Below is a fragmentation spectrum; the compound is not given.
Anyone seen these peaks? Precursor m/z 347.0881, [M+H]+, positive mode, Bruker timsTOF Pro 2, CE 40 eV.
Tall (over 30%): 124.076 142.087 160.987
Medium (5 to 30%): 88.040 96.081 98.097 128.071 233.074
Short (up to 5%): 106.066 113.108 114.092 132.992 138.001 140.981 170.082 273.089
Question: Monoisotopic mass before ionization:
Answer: 346.0799
Question: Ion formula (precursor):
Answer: C14H17F2N2O4S+
Question: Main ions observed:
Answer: 142.087 C7H12NO2+; 124.076 C7H10NO+; 96.081 C6H10N+
Question: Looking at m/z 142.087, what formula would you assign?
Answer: C7H12NO2+
Question: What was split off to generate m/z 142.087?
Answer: C7H5F2NO2S
Question: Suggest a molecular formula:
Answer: C14H16F2N2O4S
Question: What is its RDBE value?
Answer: 7
Question: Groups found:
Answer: carboxylic acid; amide; lactam; thiophene
Question: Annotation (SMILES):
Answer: O=C(O)CN1CCCCC(NC(=O)c2cscc2C(F)F)C1=O
